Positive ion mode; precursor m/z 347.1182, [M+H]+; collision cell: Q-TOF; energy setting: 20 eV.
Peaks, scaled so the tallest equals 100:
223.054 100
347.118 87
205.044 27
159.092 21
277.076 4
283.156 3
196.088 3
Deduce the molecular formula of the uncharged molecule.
C16H18N4O3S
Which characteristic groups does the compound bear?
benzene ring; imidazole
Enter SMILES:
Cc1ccccc1-n1ccnc1S(=O)(=O)Cc1noc(C(C)C)n1
